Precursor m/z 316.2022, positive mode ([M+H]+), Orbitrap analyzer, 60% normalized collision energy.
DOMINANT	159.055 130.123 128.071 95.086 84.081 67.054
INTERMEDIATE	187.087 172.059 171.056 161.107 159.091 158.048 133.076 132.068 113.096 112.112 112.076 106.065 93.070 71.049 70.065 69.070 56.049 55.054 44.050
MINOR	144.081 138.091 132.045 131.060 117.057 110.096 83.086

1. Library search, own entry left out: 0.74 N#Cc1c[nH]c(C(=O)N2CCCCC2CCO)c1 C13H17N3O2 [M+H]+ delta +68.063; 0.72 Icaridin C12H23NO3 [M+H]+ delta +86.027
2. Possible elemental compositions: C18H25N3O2 (+0.8 ppm), C8H23F2N9O2 (+2.0 ppm), C15H29ClF3N (+2.7 ppm), C13H26ClN7 (+3.5 ppm), C13H25F4N3O (+4.9 ppm); 11 CHNOPSFCl formulas within 5 ppm
3. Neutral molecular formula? C18H25N3O2
4. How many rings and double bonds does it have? 8
5. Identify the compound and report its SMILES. CCn1cc(NC(=O)N2CCCCC2CCO)c2ccccc21
6. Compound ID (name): N-(1-ethyl-1H-indol-3-yl)-2-(2-hydroxyethyl)piperidine-1-carboxamide
